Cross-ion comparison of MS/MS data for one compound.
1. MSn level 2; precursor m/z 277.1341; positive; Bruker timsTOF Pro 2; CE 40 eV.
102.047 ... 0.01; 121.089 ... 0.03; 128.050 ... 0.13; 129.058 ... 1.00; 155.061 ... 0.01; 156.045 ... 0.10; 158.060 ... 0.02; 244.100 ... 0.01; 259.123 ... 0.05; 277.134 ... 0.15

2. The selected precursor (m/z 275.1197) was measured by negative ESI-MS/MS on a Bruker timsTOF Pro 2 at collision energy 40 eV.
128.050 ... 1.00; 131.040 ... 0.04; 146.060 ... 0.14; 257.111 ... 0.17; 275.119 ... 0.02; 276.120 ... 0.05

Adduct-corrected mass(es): 276.1268 from 277.1341 as [M+H]+, 276.1270 from 275.1197 as [M-H]-.
formula: C18H16N2O
fragments: from the [M-H]- precursor, 257.111 C18H13N2-, 146.060 C9H8NO-, 128.050 C9H6N-
name: N-(2,5-dimethylphenyl)quinoline-6-carboxamide
smiles: Cc1ccc(C)c(NC(=O)c2ccc3ncccc3c2)c1
